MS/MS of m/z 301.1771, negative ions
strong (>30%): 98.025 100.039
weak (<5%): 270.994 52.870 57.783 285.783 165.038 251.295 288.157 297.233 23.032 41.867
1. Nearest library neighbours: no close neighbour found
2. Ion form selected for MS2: [M+HCOO]-
3. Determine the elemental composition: C13H24N2O3
4. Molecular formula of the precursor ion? C14H25N2O5-
5. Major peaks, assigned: 98.025 C4H4NO2-
6. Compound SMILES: O=C(NCC1CCCCCC1)NC1COCC1O
7. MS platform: Bruker timsTOF Pro 2
8. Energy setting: 60 eV
9. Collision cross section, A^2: 175.3
